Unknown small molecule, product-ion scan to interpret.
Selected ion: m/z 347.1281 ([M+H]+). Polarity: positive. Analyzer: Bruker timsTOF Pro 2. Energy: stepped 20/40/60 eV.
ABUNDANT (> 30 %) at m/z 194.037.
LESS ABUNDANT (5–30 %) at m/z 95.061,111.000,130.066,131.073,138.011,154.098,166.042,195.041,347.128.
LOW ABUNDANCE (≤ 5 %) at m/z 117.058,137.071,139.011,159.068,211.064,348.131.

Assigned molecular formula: C17H19ClN4O2
Proposed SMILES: Cn1cc(CCC(=O)NC2CC(=O)N(c3ccccc3Cl)C2)cn1
